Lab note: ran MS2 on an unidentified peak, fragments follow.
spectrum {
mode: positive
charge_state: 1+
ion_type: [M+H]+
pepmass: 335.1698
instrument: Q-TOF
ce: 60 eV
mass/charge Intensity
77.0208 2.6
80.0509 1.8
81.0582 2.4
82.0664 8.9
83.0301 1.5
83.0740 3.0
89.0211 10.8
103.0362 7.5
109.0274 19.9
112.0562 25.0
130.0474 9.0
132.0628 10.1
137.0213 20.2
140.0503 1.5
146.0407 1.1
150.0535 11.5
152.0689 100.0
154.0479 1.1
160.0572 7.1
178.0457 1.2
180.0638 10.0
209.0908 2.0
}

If [M+H]+ is correct, the neutral compound is 335.1698 - 1.0073 = 334.1625 Da.
Elemental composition C14H21F3N4O2 (+2.6 ppm, RDBE 5), picked from 37 formulas within 10 ppm.
Can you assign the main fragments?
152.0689 C6H9F3N+, loss of C8H13N3O2
150.0535 C6H7F3N+, loss of C8H15N3O2
137.0213 C5H4F3O+, loss of C9H18N4O
112.0562 C6H7FN+, loss of C8H15F2N3O2
89.0211 C4H3F2+, loss of C10H19FN4O2
Possible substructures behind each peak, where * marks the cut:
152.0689 *C1CN(C)CC1C(F)(F)F
150.0535 *C1CN(C)CC1C(F)(F)F
Note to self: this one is CC(C)c1noc(CCNC(=O)C2CN(C)CC2C(F)(F)F)n1, C14H21F3N4O2.
